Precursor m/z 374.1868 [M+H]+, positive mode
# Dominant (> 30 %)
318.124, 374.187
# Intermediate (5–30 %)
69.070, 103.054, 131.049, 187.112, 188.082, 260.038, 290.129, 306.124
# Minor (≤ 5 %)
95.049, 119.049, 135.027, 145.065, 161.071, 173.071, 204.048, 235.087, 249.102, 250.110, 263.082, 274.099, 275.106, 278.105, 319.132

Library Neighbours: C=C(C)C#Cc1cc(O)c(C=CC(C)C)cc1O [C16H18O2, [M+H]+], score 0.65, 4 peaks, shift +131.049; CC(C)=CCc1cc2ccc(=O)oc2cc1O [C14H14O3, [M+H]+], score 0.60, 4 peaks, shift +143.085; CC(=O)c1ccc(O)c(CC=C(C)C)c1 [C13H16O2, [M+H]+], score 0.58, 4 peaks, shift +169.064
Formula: C23H23N3O2
Groups: methoxy, nitrile, benzene ring, pyrazole
Smiles: COc1ccc(-n2nc(-c3ccc4c(c3)CCC(C)(C)O4)cc2CC#N)cc1
Instrument: Orbitrap ID-X
Collision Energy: stepped or merged NCE 20/45/60
